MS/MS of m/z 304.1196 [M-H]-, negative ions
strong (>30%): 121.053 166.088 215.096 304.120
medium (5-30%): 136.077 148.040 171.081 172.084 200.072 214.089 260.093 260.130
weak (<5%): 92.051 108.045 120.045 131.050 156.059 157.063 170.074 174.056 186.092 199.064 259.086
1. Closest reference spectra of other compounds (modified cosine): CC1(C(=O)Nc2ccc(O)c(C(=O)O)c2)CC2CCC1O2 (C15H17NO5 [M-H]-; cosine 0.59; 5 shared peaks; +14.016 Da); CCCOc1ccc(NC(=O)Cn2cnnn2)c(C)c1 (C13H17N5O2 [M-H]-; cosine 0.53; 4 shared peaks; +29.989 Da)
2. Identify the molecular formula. C16H19NO5
3. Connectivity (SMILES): Cc1cc(NC(=O)C23CC(C(=O)O)(C2)C3)ccc1OCCO
4. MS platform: Bruker timsTOF Pro 2
5. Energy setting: stepped 20/40/60 eV
6. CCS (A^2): 187.7
